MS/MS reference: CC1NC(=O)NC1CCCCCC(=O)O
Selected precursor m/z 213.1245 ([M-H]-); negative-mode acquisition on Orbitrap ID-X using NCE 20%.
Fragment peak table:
41.998;18% <CNO->, 169.135;15% <C9H17N2O->, 170.119;14% <C9H16NO2->, 213.124;100% <C10H17N2O3->
